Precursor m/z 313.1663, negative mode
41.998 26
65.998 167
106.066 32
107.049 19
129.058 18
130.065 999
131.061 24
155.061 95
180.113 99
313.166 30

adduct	[M-H]-
formula	C17H22N4O2
fragments	155.061 C10H7N2-
smiles	CCN1CCN(c2cc(=O)n(-c3cccc(C)c3)c(=O)[nH]2)CC1
instrument	Orbitrap ID-X
collision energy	NCE 60%
